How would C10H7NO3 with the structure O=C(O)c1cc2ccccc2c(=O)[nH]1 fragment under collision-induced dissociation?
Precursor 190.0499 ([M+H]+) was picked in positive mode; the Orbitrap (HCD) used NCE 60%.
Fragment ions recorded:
Product m/z,rel_int,assignment
89.0382,999,
117.0333,57,
144.0443,106,C9H6NO+
162.0549,74,C9H8NO2+
